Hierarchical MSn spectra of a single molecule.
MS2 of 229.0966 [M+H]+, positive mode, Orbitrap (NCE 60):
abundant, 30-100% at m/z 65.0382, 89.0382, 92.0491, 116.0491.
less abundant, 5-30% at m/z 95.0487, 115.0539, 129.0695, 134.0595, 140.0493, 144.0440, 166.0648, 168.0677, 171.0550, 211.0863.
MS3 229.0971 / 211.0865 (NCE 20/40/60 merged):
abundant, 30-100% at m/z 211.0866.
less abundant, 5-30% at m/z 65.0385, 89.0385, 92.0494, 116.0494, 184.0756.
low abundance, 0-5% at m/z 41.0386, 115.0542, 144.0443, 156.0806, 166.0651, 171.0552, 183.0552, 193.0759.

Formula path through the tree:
C13H13N2O2+, minus H2O gives C13H11N2O+
1. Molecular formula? C13H12N2O2
2. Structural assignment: O=C(O)c1ccccc1-n1ccc(C2CC2)n1
